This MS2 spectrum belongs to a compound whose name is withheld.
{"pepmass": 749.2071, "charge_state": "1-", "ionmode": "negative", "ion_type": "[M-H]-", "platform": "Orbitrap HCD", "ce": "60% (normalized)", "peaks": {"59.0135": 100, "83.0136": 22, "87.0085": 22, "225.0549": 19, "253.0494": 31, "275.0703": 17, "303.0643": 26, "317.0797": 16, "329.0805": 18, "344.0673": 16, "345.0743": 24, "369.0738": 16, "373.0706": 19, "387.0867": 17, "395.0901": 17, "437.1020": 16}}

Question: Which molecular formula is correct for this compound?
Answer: C38H38O16
Question: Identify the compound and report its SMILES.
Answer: CC(=O)OC(C)C1C(C)(O)CC(=O)C23OC12C(=O)c1ccc(-c2ccc4c(c2O)C(O)C25OC2(C4=O)C(C(C)OC(C)=O)C(C)(O)CC5=O)c(O)c1C3O
Question: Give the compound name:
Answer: Julichrome Q3-3
Question: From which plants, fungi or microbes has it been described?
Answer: Streptomyces afghaniensis
